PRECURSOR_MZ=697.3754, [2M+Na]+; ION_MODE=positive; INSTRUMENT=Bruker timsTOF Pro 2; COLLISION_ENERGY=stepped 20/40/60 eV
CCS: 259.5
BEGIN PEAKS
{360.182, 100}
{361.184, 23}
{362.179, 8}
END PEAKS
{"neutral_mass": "337.1936", "formula": "C16H27N5OS"}
